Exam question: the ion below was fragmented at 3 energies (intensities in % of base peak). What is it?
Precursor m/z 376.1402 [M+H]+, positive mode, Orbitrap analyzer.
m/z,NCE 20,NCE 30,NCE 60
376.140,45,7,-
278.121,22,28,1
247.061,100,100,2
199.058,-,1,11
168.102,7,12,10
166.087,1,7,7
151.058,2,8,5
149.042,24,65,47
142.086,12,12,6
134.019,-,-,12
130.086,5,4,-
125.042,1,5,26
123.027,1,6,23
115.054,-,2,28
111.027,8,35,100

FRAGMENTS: 278.121 C15H20NO2S+; 247.061 C14H15S2+; 149.042 C9H9S+; 142.086 C7H12NO2+; 134.019 C8H6S+; 125.042 C7H9S+; 123.027 C7H7S+
FORMULA: C20H25NO2S2
CLASS: Piperidinecarboxylic acids and derivatives
SMILES: Cc1ccsc1C(=CCCN1CCCC(C(=O)O)C1)c1sccc1C
NAME: tiagabine
